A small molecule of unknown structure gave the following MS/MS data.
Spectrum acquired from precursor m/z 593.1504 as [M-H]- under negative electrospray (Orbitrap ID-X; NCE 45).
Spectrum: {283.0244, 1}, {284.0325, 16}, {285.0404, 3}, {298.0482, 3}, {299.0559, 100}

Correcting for [M-H]-, the parent compound comes out at 593.1504 + 1.0073 = 594.1577 Da.
Accurate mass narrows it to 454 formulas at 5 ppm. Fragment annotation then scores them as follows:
C33H32Cl2O6 +0.1 ppm, 100%
C30H20F2N8O4 +0.2 ppm, 100%
C32H23F5N2O4 -0.2 ppm, 100%
C27H30O15 -1.3 ppm, 100%
Rather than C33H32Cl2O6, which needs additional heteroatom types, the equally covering C27H30O15 is selected (-1.3 ppm, RDBE 13).
Fragment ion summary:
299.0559 C16H11O6-, loss of C11H18O9
298.0482 C16H10O6-, loss of C11H19O9
284.0325 C15H8O6-, loss of C12H21O9
Biosynthetic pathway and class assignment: Shikimates and Phenylpropanoids / Flavonoids
Identification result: 3'-Methoxyapiin (C27H30O15) with SMILES COc1cc(-c2cc(=O)c3c(O)cc(OC4OC(CO)C(O)C(O)C4OC4OCC(O)(CO)C4O)cc3o2)ccc1O.
